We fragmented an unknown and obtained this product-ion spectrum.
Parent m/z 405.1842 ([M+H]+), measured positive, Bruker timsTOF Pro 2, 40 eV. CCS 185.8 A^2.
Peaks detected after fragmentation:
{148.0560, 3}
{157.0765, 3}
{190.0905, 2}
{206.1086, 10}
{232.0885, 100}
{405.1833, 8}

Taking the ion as [M+H]+, the neutral mass is 405.1842 - 1.0073 = 404.1769 Da.
Taking C22H21FN6O from the 124 candidates at 10 ppm (+2.1 ppm error, RDBE 15).
Main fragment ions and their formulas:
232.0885 C12H11FN3O+, loss of C10H11N3
206.1086 C11H13FN3+, loss of C11H9N3O
157.0765 C10H9N2+, loss of C12H13FN4O
Here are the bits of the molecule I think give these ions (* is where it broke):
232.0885 *C(=O)NCc1ccc(-n2ccnc2C)c(F)c1
206.1086 *NCc1ccc(-n2ccnc2C)c(F)c1
157.0765 *Cc1ccc(-c2ccn[nH]2)cc1
In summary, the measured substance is Cc1nccn1-c1ccc(CNC(=O)NCc2ccc(-c3ccn[nH]3)cc2)cc1F, of composition C22H21FN6O.
